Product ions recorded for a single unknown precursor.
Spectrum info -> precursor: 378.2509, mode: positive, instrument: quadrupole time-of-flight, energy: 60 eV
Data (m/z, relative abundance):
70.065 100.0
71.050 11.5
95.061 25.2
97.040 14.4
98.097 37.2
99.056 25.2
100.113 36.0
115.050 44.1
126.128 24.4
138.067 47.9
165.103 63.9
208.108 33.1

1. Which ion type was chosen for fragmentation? [M+H]+
2. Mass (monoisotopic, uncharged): 377.2427
3. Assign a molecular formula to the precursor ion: C19H32N5O3+
4. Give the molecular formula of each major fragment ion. 208.108 C10H14N3O2+, 165.103 C9H13N2O+, 138.067 C6H8N3O+, 115.050 C4H7N2O2+, 100.113 C6H14N+, 99.056 C4H7N2O+, 98.097 C6H12N+, 70.065 C4H8N+
5. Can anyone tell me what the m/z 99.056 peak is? C4H7N2O+
6. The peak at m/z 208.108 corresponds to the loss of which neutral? C9H18N2O
7. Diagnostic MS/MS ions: 70.065 = pyrrolinium (proline/pyrrolidine immonium)
8. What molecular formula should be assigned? C19H31N5O3
9. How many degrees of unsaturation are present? 7
10. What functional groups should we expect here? amide; urea; piperidine; pyrrolidine
11. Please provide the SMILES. CC(NC(=O)N1CCCC1c1noc(C(C)C)n1)C(=O)N1CCCCC1C
